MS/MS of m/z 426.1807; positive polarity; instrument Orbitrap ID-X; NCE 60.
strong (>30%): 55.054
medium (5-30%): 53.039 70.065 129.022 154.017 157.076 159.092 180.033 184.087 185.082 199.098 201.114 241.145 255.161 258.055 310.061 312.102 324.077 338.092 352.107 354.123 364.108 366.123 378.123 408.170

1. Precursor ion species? [M+H]+
2. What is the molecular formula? C21H24ClN7O
3. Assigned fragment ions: 352.107 C17H15ClN7+; 324.077 C15H11ClN7+; 184.087 C11H10N3+; 129.022 C5H6ClN2+; 55.054 C4H7+
4. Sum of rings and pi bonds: 13
5. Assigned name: Vps34-IN-1
6. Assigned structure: CC(C)(O)CNc1ncc(-c2ccnc(Nc3ccnc(Cl)c3)n2)c(CC2CC2)n1
